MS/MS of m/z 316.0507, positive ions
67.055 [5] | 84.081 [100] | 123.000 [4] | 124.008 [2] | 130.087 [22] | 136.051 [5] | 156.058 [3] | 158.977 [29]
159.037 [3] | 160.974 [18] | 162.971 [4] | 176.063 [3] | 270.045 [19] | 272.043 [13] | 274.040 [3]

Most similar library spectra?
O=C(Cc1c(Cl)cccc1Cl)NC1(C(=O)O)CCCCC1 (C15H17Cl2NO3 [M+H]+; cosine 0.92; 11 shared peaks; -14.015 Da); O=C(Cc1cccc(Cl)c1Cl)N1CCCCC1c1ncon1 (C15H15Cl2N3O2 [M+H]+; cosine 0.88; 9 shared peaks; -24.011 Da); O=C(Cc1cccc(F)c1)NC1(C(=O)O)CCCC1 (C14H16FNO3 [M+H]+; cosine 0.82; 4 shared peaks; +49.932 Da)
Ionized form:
[M+H]+
Write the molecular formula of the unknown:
C14H15Cl2NO3
Structure, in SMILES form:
O=C(Cc1ccc(Cl)c(Cl)c1)NC1(C(=O)O)CCCC1
Compound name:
1-[2-(3,4-dichlorophenyl)acetamido]cyclopentane-1-carboxylic acid
Which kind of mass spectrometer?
Bruker timsTOF Pro 2
Energy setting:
stepped 20/40/60 eV
Collision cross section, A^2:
165.8
